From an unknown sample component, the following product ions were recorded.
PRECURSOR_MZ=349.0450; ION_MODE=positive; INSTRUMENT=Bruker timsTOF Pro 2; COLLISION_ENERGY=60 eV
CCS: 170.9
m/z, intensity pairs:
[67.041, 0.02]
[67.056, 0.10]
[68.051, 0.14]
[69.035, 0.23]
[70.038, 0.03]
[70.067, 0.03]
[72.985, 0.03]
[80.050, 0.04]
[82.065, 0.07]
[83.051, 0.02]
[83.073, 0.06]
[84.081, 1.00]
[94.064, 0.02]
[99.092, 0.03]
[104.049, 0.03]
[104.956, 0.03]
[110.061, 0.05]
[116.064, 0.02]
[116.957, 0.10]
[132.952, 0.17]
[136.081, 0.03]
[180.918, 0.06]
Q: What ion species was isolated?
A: [M+H]+
Q: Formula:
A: C13H17ClN2O3S2
Q: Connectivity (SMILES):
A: O=C(C1CC1)N1CCC(NS(=O)(=O)c2sccc2Cl)CC1
